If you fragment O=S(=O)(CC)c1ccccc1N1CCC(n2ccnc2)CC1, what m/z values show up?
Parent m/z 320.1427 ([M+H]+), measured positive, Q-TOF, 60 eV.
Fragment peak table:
#mz	relative abundance
152.017	33
134.007	53
130.066	38
124.022	100
119.037	56
109.011	81
92.050	68
80.050	88
